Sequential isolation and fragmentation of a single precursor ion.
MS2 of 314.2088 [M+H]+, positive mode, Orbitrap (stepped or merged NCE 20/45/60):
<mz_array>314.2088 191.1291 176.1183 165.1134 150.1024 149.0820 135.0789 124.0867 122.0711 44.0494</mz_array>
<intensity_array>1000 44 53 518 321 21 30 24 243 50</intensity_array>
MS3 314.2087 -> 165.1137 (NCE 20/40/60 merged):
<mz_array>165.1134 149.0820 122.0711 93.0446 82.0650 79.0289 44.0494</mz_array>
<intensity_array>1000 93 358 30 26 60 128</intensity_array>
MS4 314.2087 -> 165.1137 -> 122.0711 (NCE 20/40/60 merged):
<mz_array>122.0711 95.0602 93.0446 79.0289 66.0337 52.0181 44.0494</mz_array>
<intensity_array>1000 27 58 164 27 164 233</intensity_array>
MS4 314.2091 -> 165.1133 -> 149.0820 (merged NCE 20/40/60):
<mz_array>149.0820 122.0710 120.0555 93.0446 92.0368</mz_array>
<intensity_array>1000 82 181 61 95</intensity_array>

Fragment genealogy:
C16H24N7+ -(C8H11N3)-> C8H13N4+ -(C2H5N)-> C6H8N3+
C16H24N7+ -(C8H11N3)-> C8H13N4+ -(CH4)-> C7H9N4+
FORMULA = C16H23N7
SMILES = CCc1cnc(N2CCN(c3ccc(N(C)C)nn3)CC2)nc1
NAME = 6-[4-(5-Ethylpyrimidin-2-yl)piperazin-1-yl]-N,N-dimethylpyridazin-3-amine
